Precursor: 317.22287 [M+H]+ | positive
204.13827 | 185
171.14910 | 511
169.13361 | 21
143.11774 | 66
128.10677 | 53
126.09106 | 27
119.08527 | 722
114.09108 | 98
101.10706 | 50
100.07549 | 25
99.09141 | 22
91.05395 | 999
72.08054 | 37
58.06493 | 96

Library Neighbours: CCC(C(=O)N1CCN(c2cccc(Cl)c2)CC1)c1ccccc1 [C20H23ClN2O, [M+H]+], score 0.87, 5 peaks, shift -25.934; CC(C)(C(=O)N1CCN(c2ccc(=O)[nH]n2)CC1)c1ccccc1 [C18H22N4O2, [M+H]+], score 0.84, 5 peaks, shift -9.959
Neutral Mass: 316.2151
Formula: C19H28N2O2
Diagnostic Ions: 91.05395 = benzyl/tropylium
Groups: amide, tertiary amine, benzene ring
Smiles: N1(C2CCOC2)CCCN(C(=O)C(CC)c2ccccc2)CC1
Instrument: Orbitrap ID-X
Collision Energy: NCE 45
